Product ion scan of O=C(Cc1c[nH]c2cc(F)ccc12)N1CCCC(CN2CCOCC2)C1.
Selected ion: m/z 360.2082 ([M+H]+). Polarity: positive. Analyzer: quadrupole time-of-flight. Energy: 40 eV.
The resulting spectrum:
(98.0971, 40)(C6H12N+) (100.0763, 27)(C5H10NO+) (112.0765, 3)(C6H10NO+) (148.0569, 100)(C9H7FN+) (162.0729, 8) (176.0516, 76)(C10H7FNO+) (185.1659, 26)(C10H21N2O+) (273.1408, 9)(C16H18FN2O+) (360.2092, 24)(C20H27FN3O2+)
CCS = 176.7
